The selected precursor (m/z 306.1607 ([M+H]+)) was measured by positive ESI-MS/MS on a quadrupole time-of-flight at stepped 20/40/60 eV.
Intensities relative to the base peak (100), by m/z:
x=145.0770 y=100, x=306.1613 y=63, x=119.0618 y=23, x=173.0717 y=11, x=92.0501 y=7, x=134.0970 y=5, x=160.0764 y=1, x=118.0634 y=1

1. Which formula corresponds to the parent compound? C19H19N3O
2. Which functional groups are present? amide, benzene ring, pyridine, imidazole
3. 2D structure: Cc1ccc2c(c1)N(C(=O)Cc1cn3cccc(C)c3n1)CC2
4. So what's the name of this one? 1-(6-methyl-2,3-dihydro-1H-indol-1-yl)-2-{8-methylimidazo[1,2-a]pyridin-2-yl}ethan-1-one
